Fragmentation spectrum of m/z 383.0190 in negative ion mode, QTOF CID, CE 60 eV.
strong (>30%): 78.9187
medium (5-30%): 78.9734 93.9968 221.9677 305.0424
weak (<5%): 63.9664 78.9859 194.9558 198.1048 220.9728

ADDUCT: [M-H]-
FORMULA: C14H17BrN4O2S
SMILES: CS(=O)(=O)N1CCCC(Nc2ncnc3ccc(Br)cc23)C1
